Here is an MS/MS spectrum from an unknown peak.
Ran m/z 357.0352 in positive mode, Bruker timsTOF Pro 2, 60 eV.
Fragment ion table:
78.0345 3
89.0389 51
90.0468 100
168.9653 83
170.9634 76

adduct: [M+H]+
formula: C16H13BrN4O
smiles: O=C(Nc1ccnn1Cc1ccccc1Br)c1cccnc1
